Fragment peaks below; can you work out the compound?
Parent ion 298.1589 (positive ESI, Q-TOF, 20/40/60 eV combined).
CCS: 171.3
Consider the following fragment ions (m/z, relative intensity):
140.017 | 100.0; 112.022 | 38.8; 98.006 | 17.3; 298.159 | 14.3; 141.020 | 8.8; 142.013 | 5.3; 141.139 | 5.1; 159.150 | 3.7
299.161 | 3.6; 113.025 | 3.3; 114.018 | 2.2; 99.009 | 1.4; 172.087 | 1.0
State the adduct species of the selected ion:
[M+H]+
What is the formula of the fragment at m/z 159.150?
C8H19N2O+
Which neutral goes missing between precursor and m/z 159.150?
C6H5NOS
Which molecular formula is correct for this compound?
C14H23N3O2S
Best-matching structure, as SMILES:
CCC(O)CN1CCN(C(=O)CCc2nccs2)CC1
